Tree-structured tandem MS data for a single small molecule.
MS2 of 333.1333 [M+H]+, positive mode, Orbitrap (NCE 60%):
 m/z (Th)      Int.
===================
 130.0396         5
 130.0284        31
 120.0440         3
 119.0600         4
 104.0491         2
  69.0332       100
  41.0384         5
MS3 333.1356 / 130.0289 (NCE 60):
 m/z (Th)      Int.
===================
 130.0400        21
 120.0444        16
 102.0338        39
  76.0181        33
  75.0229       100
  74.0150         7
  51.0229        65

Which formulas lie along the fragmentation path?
C19H17N4O2+, minus C11H13N3O gives C8H4NO+
Question: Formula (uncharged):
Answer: C19H16N4O2
Question: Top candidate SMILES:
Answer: CC(Cc1nc(-c2ccccc2)no1)NC(=O)c1cccc(C#N)c1
Question: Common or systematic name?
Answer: 3-cyano-N-[1-(3-phenyl-1,2,4-oxadiazol-5-yl)propan-2-yl]benzamide
